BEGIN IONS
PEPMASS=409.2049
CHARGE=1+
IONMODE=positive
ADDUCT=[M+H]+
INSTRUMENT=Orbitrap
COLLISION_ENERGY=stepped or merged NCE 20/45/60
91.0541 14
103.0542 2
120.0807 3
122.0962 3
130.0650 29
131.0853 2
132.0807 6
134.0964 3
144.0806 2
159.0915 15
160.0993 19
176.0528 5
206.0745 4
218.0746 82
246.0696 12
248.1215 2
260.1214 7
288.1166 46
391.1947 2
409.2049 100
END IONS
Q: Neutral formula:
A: C23H28N4OS
Q: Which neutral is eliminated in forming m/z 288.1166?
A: C8H11N
Q: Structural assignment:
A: S(CC(=O)Nc1c(C)cccc1C)c1nnc(CCc2ccccc2)n1CCC
